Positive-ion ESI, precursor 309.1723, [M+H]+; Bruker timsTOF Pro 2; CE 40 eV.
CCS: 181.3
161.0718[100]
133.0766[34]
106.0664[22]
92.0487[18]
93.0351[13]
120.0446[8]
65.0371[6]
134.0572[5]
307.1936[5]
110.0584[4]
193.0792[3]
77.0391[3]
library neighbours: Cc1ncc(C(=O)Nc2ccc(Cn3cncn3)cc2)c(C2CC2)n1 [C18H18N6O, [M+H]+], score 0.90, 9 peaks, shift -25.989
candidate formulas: C12H22F2N4O3 (-3.2 ppm), C10H22ClFN8 (+3.3 ppm), C18H20N4O (+4.3 ppm), C10H24N6O3S (+6.4 ppm), C15H24N4OS (-6.7 ppm); 23 CHNOPSFCl formulas within 10 ppm
formula: C18H20N4O
diagnostic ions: 77.0391 = phenyl
smiles: Cc1ncc(C(=O)NC2Cc3ccccc3C2N)c(C2CC2)n1
name: N-[(1R,2R)-1-amino-2,3-dihydro-1H-inden-2-yl]-4-cyclopropyl-2-methylpyrimidine-5-carboxamide
